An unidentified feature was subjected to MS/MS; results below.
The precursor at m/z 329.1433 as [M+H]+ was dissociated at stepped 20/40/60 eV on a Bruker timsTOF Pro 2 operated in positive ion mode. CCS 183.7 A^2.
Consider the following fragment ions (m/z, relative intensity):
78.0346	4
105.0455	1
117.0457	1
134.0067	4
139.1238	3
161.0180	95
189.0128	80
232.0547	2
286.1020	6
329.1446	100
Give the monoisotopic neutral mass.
328.1358
Assign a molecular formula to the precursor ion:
C17H21N4OS+
Assigned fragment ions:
286.1020 C15H16N3OS+, 189.0128 C9H5N2OS+, 161.0180 C8H5N2S+
Give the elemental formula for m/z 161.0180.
C8H5N2S+
If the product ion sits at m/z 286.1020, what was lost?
C2H5N
Chemical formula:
C17H20N4OS
In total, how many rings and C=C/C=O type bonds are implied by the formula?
10
Which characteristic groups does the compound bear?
amide; tertiary amine; pyridine; piperidine; piperazine; thiazole
Proposed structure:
O=C(c1cnc(-c2ccccn2)s1)N1CCN2CCCCC2C1
